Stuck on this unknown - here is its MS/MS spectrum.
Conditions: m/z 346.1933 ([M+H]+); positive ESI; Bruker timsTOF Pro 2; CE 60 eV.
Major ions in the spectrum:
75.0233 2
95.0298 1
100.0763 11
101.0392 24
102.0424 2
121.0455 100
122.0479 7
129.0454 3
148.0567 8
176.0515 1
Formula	C19H24FN3O2
Name	4-[(1-{[2-(4-fluorophenyl)-1,3-oxazol-4-yl]methyl}pyrrolidin-3-yl)methyl]morpholine
Smiles	Fc1ccc(-c2nc(CN3CCC(CN4CCOCC4)C3)co2)cc1
